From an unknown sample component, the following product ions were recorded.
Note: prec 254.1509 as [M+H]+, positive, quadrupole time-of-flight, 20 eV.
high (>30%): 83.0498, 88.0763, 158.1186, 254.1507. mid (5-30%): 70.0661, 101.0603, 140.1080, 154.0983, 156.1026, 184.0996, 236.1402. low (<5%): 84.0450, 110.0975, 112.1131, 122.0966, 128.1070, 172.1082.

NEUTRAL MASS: 253.1426
FRAGMENTS: 236.1402 C12H18N3O2+, 158.1186 C8H16NO2+, 156.1026 C8H14NO2+, 154.0983 C7H12N3O+, 140.1080 C8H14NO+, 101.0603 C5H9O2+, 88.0763 C4H10NO+, 83.0498 C5H7O+
FORMULA: C12H19N3O3
SMILES: CC1CN(C(=O)NCCC#N)CC2(CCOC2)O1
